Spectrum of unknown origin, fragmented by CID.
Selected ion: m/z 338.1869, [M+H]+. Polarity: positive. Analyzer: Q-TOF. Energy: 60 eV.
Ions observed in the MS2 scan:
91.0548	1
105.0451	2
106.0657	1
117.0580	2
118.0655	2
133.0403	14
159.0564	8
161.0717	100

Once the [M+H]+ adduct is accounted for, M = 338.1869 - 1.0073 = 337.1796 Da.
10 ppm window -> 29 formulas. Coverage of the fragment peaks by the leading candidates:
C17H24FN3O3 -1.6 ppm, 100%
C20H23N3O2 +1.8 ppm, 100%
C13H20FN9O +6.3 ppm, 100%
Tied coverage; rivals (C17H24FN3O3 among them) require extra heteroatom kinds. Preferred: C20H23N3O2, +1.8 ppm, RDBE 11.
Here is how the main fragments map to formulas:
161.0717 C9H9N2O+, loss of C11H15NO
159.0564 C9H7N2O+, loss of C11H17NO
133.0403 C7H5N2O+, loss of C13H19NO
The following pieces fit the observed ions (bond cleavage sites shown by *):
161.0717 *C(=O)Nc1cnc2c(c1)CCC2
159.0564 *C(=O)Nc1cnc2c(c1)CCC2
The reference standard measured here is N-{5H,6H,7H-cyclopenta[b]pyridin-3-yl}-7-phenyl-1,4-oxazepane-4-carboxamide, C20H23N3O2, O=C(Nc1cnc2c(c1)CCC2)N1CCOC(c2ccccc2)CC1.
